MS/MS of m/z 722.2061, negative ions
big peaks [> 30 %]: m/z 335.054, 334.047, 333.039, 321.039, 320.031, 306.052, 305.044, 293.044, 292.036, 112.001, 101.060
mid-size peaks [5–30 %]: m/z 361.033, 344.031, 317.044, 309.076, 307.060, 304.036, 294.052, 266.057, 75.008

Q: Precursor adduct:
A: [M-H]-
Q: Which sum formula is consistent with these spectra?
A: C34H36F3NO13
Q: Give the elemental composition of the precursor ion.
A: C34H35F3NO13-
Q: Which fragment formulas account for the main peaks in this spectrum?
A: 112.001 C2HF3NO-, 101.060 C5H9O2-
Q: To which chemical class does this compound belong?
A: Phenylpropanoids and polyketides > Anthracyclines
Q: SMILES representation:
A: O=C1c2cccc(OC)c2C(=O)c2c(O)c3c(c(O)c21)CC(O)(C(=O)COC(=O)CCCC)CC3OC1CC(NC(=O)C(F)(F)F)C(O)C(C)O1
Q: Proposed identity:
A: Valrubicin
Q: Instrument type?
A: Orbitrap ID-X
Q: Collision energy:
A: 60% (normalized)
